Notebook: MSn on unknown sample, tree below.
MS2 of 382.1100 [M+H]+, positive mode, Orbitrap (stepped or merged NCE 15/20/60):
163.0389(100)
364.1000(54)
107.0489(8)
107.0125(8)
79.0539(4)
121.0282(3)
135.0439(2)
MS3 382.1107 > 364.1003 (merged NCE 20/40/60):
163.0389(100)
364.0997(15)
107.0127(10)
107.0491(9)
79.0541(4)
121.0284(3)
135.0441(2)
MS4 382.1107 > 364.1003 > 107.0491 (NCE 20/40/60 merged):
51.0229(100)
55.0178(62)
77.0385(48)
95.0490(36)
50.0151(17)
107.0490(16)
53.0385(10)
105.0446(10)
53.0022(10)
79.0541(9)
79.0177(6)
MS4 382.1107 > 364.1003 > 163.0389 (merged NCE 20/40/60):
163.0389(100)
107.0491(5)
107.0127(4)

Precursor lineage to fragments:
C21H20NO4S+ -(H2O)-> C21H18NO3S+ -(C14H11NO2S)-> C7H7O+
C21H20NO4S+ -(H2O)-> C21H18NO3S+ -(C12H11NS)-> C9H7O3+
Q: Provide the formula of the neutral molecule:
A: C21H19NO4S
Q: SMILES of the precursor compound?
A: c1ccc(C(=O)NCC(O)c2ccc(-c3cccs3)cc2)c2c1OCCO2
